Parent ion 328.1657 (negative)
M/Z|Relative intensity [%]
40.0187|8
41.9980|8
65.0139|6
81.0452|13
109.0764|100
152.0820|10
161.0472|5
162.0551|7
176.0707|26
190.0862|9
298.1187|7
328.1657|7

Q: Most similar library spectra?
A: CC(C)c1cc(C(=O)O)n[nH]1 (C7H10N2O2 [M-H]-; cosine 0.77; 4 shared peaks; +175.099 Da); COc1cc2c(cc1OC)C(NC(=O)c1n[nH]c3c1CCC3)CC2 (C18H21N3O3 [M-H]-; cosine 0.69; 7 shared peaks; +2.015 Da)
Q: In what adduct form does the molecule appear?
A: [M-H]-
Q: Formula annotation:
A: C18H23N3O3
Q: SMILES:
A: COc1cc2c(cc1OC)C(NC(=O)c1cc(C(C)C)[nH]n1)CC2
Q: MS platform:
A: Orbitrap ID-X
Q: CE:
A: NCE 45%
